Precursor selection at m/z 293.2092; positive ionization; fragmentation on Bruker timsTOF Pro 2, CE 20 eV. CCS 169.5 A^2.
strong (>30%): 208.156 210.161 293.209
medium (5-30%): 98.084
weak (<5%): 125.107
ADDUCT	[M+H]+
CANDIDATE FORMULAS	C11H25FN6O2 (-1.3 ppm), C14H24N6O (+2.6 ppm), C13H28N2O5 (+7.2 ppm), C11H28N6OS (-8.9 ppm); 12 CHNOPSFCl formulas within 10 ppm
FORMULA	C14H24N6O
SMILES	CC(C(=O)NC1CC1)N1CCN(Cc2ncnn2C)CC1
